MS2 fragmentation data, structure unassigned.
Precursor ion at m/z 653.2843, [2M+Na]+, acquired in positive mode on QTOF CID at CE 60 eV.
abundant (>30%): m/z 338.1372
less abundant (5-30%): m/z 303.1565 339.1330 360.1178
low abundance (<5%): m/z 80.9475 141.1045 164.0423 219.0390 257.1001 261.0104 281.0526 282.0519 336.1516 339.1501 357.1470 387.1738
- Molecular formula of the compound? C18H21NO4
- Predicted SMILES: COc1ccc2c(c1)N(C(=O)c1occc1C(C)C)CC(C)O2
- Compound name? 6-methoxy-2-methyl-4-[3-(propan-2-yl)furan-2-carbonyl]-3,4-dihydro-2H-1,4-benzoxazine
